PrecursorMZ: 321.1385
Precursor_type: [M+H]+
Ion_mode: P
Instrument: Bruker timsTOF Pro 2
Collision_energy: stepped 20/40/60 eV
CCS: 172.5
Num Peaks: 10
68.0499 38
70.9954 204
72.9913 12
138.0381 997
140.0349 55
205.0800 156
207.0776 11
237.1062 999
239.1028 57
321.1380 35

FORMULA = C15H20N4O2S
GROUPS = methoxy, tertiary amine, pyrrolidine, thiazole
SMILES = COC1CC(c2nc(C)no2)N(Cc2csc(C3CC3)n2)C1
